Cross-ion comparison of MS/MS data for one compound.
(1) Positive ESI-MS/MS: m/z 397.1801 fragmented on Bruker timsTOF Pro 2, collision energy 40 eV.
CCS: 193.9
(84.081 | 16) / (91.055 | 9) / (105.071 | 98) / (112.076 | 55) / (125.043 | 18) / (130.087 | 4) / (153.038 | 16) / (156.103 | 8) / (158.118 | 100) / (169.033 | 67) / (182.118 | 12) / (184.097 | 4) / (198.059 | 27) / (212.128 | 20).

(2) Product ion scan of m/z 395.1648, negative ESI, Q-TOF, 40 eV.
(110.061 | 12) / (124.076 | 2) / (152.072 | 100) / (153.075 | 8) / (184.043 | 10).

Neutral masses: 396.1728 from 397.1801 as [M+H]+; 396.1721 from 395.1648 as [M-H]-.
Formula	C19H28N2O5S
Fragments	from the [M+H]+ precursor, 198.059 C9H12NO2S+; 169.033 C8H9O2S+; 158.118 C8H16NO2+; 112.076 C6H10NO+; 105.071 C8H9+
Smiles	CCOC(=O)C1CCN(C(=O)CCNS(=O)(=O)c2cc(C)ccc2C)CC1
